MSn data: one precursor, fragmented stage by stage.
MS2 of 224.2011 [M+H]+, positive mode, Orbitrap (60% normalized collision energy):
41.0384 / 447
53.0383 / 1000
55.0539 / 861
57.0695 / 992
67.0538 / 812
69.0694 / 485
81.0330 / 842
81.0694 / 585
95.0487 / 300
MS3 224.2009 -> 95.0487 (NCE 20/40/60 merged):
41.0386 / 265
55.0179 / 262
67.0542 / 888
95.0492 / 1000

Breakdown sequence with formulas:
C14H26NO+ -(C8H19N)-> C6H7O+
Provide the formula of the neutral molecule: C14H25NO
What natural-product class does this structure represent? Fatty acids / Fatty amides
Name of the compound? Pellitorine
Connectivity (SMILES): CCCCCC=CC=CC(=O)NCC(C)C
What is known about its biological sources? Piper longum, Zanthoxylum gilletii, Piper nigrum, Piper glaberrimum and 35 more
